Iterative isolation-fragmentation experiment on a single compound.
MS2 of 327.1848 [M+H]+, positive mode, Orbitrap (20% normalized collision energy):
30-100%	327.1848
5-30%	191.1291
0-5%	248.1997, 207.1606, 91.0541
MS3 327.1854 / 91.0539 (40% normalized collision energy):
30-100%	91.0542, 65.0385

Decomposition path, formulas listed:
C15H27N4O2S+, minus C8H20N4O2S gives C7H7+
- Molecular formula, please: C15H26N4O2S
- What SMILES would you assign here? C=CCn1c(CS(C)(=O)=O)nnc1N1CCC(C(C)(C)C)C1
